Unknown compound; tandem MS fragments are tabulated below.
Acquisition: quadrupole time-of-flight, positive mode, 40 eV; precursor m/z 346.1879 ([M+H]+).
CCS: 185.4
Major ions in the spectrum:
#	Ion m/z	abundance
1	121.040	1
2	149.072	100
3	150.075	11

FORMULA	C17H23N5O3
SMILES	c1nn2c(c1C(=O)N1CCOCC1c1nnc(C(C)C)o1)CCCC2
